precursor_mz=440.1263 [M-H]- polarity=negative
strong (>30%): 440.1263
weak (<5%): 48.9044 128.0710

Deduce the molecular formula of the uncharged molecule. C20H22F3N3O3S. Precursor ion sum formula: C20H21F3N3O3S-. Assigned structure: CCOC(=O)C1CCN(C(=O)Cc2csc(Nc3cccc(C(F)(F)F)c3)n2)CC1. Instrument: Orbitrap ID-X. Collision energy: NCE 20.
